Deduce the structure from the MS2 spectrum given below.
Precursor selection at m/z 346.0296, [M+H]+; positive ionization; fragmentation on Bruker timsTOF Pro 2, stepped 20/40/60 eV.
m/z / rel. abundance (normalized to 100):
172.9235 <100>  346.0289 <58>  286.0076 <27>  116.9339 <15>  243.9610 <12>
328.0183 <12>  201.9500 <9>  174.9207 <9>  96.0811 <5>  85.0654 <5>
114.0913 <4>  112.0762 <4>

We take [M+H]+, so the intact neutral weighs 346.0296 - 1.0073 = 345.0223 Da.
Elemental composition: C13H16BrNO5, +3.3 ppm, RDBE 6.
What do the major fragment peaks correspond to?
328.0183 C13H15BrNO4+, loss of water (H2O)
286.0076 C11H13BrNO3+, loss of acetic acid (C2H4O2)
243.9610 C8H7BrNO3+, loss of C5H10O2
172.9235 C5H2BrO2+, loss of C8H15NO3
116.9339 C3H2Br+, loss of C10H15NO5
In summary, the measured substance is O=C(O)CCN(CC1CCCO1)C(=O)c1ccc(Br)o1, of composition C13H16BrNO5.
Be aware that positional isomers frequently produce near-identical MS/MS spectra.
